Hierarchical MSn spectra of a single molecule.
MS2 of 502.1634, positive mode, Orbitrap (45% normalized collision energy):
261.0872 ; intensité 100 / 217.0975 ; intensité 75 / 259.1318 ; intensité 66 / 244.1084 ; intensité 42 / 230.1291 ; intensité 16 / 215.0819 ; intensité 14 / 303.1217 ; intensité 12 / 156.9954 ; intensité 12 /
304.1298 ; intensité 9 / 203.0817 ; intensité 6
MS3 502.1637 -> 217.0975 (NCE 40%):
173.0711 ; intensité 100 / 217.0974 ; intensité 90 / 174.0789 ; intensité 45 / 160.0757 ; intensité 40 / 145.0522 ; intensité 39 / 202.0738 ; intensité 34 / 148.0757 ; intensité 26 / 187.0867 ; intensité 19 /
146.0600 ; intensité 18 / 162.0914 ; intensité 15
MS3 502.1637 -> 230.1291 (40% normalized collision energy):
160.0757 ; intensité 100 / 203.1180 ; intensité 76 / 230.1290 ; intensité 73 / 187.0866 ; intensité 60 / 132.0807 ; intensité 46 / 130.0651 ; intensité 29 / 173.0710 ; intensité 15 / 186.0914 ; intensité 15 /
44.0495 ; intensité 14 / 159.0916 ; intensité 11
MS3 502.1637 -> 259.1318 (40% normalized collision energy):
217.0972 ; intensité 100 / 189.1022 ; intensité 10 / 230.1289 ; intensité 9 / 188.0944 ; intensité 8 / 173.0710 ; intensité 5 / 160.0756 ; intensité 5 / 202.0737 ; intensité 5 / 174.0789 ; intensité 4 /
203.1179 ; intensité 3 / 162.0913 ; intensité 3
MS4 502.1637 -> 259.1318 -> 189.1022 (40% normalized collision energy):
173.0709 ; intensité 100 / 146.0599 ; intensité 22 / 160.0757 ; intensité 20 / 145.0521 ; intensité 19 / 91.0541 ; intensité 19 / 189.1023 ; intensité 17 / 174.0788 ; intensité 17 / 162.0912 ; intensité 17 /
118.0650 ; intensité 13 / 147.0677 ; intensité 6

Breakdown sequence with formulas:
C24H28N3O7S+ -(C12H15NO5S)-> C12H13N2O2+
C24H28N3O7S+ -(C11H12O6S)-> C13H16N3O+
- Precursor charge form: [M+H]+
- Based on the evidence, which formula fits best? C24H27N3O7S
- What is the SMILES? CC(C)Oc1ccc(S(=O)(=O)N2CCN(c3ccc(-c4ncco4)c(OCC(=O)O)c3)CC2)cc1
- State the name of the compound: Asapiprant
